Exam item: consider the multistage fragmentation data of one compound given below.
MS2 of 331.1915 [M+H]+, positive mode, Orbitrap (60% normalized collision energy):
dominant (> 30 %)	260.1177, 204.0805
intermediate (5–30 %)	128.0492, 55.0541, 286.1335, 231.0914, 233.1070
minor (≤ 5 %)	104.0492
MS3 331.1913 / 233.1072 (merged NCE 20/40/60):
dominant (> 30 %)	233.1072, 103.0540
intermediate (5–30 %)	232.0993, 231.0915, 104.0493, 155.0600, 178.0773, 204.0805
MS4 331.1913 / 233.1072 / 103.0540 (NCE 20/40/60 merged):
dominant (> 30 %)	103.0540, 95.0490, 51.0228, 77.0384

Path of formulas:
C21H23N4+, minus C5H10N2 gives C16H13N2+
Formula	C21H22N4
Name	1-(5,6-DIPHENYLPYRAZIN-2-YL)PIPERIDIN-4-AMINE
Smiles	NC1CCN(c2cnc(-c3ccccc3)c(-c3ccccc3)n2)CC1
